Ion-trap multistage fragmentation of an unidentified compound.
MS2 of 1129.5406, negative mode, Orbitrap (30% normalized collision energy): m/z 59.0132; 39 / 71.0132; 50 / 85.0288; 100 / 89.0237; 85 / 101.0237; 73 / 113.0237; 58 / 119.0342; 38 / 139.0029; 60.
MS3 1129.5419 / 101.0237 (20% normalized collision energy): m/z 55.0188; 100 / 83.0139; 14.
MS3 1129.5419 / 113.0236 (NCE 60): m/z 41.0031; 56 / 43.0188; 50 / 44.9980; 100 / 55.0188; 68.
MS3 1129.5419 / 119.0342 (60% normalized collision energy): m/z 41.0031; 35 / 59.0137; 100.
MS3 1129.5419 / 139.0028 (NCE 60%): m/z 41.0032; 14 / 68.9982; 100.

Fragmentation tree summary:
C55H85O24-, minus C51H80O21 gives C4H5O3-
C55H85O24-, minus C50H80O21 gives C5H5O3-
C55H85O24-, minus C51H78O20 gives C4H7O4-
1. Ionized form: [M-H]-
2. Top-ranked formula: C55H86O24
3. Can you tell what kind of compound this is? Lipids and lipid-like molecules > Prenol lipids > Terpene glycosides
4. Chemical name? beta-Escin
5. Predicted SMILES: CC=C(C)C(=O)OC1C(OC(C)=O)C2(CO)C(O)CC3(C)C(=CCC4C5(C)CCC(OC6OC(C(=O)O)C(OC7OC(CO)C(O)C(O)C7O)C(O)C6OC6OC(CO)C(O)C(O)C6O)C(C)(CO)C5CCC43C)C2CC1(C)C
